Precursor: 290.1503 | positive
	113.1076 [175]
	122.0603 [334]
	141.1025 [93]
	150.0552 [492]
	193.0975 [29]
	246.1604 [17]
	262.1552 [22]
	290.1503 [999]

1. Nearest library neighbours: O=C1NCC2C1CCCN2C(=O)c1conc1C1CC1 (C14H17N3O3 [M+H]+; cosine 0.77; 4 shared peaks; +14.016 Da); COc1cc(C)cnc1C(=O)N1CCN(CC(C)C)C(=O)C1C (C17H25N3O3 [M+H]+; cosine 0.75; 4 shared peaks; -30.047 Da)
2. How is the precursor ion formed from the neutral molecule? [M+H]+
3. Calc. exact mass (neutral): 289.1426
4. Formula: C15H19N3O3
5. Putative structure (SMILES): COc1cccc(CC(=O)N2CCN(C3CC3)C(=O)C2)n1
6. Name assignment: 1-cyclopropyl-4-[2-(6-methoxypyridin-2-yl)acetyl]piperazin-2-one
7. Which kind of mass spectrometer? Bruker timsTOF Pro 2
8. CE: 20 eV
9. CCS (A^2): 171.8
